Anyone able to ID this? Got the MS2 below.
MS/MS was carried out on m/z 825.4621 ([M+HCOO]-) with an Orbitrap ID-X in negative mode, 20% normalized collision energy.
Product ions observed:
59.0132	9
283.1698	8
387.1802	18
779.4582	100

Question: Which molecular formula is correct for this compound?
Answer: C42H68O13
Question: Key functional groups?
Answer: alcohol, glycoside
Question: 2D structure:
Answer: CC1OC(OC2CCC3(C)C(CCC4(C)C3C=CC3=C5CC(C)(C)CCC5(CO)C(O)CC34C)C2(C)CO)C(O)C(OC2OC(CO)C(O)C(O)C2O)C1O
Question: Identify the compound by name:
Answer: saikosaponin B
Question: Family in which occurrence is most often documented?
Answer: Apiaceae
